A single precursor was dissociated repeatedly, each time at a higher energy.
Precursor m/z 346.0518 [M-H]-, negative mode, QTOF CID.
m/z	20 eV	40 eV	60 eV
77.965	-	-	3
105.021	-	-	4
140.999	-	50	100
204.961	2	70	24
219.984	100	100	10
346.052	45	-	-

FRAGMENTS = 219.984 C7H7ClNO3S-
FORMULA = C14H18ClNO5S
NAME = 1-[(3-chloro-4-methoxybenzenesulfonamido)methyl]cyclopentane-1-carboxylic acid
SMILES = COc1ccc(S(=O)(=O)NCC2(C(=O)O)CCCC2)cc1Cl
